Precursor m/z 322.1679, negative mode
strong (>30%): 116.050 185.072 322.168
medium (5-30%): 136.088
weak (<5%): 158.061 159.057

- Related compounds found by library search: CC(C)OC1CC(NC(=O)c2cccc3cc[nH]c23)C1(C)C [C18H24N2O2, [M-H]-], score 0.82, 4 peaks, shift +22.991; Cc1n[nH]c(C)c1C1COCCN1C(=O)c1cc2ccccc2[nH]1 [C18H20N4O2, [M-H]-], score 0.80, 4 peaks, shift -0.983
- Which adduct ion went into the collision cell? [M-H]-
- Neutral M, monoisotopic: 323.1746
- Formula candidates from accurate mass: C10H23ClFN9 (+0.9 ppm), C18H21N5O (+1.8 ppm), C14H26FNO6 (+2.4 ppm), C15H27F2NO2S (+6.6 ppm), C12H26ClN5O3 (+8.5 ppm); 22 CHNOPSFCl formulas within 10 ppm
- Molecular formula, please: C18H21N5O
- Label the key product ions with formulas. 185.072 C11H9N2O-, 136.088 C7H10N3-, 116.050 C8H6N-
- In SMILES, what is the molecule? CC(C)c1nnc2n1CCN(C(=O)c1cccc3cc[nH]c13)C2C
- Instrument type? Bruker timsTOF Pro 2
- Energy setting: stepped 20/40/60 eV
- Collision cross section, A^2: 180.3
